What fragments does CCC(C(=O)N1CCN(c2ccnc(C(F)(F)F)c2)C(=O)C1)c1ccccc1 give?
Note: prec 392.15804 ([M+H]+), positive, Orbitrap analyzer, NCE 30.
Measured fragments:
[91.05367, 0.059] [119.08516, 0.173] [189.06279, 0.063] [201.13811, 0.281] [218.08954, 0.760] [348.16739, 0.130]
[364.16266, 1.000] [392.15765, 0.598]
